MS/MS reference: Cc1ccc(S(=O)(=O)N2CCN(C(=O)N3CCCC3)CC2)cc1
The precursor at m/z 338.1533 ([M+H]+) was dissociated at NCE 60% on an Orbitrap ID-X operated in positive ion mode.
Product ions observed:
[55.0176,0.03],[55.0540,0.98],[56.0129,0.11],[70.0648,0.06],[91.0539,0.04],[98.0597,1.00],[109.0645,0.04],[119.0601,0.07]
